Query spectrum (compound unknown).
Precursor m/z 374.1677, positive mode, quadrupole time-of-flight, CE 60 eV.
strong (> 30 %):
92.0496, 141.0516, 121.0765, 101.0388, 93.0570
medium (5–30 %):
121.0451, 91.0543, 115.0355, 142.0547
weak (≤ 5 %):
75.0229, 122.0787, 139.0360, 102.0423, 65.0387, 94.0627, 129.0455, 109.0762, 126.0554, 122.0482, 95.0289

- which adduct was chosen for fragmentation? [M+H]+
- Give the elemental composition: C20H21F2N3O2
- Propose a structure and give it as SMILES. CC(c1ccc(F)c(F)c1)N(C)C(=O)C1CC(=O)N(Cc2ccccn2)C1
- What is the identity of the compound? N-[1-(3,4-difluorophenyl)ethyl]-N-methyl-5-oxo-1-[(pyridin-2-yl)methyl]pyrrolidine-3-carboxamide
